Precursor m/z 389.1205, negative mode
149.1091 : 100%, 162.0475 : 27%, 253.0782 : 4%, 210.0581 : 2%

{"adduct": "[M-H]-", "formula": "C17H19FN6O2S", "fragments": "162.0475 C8H5FN3-", "smiles": "CCc1nc(S(=O)(=O)Nc2ncn(-c3ccc(F)cc3)n2)cn1CC1CC1", "instrument": "Bruker timsTOF Pro 2", "collision_energy": "60 eV", "ccs": "192.5"}
